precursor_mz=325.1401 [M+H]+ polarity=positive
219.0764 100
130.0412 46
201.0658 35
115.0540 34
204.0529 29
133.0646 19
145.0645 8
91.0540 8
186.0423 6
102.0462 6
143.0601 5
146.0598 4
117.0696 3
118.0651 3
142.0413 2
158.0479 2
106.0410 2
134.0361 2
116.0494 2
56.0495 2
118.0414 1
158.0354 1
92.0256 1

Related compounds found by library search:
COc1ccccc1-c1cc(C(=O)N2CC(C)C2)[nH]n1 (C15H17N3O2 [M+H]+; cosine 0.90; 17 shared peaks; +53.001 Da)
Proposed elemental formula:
C16H16N6O2
SMILES:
COc1ccccc1-c1cc(C(=O)N2CC(n3nccn3)C2)[nH]n1
Instrument:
Orbitrap ID-X
Collision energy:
NCE 60
